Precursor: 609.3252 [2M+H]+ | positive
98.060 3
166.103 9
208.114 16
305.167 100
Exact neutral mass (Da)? 304.1587. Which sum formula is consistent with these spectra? C17H21FN2O2. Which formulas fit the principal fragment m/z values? 305.167 C17H22FN2O2+, 166.103 C10H13FN+, 98.060 C5H8NO+. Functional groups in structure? amide, lactam, benzene ring, aryl fluoride. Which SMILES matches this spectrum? Cc1cc(F)cc2c1CN(C(=O)CC1CCCC(=O)N1)CC2. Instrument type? Bruker timsTOF Pro 2. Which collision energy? 40 eV. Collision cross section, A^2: 232.2.
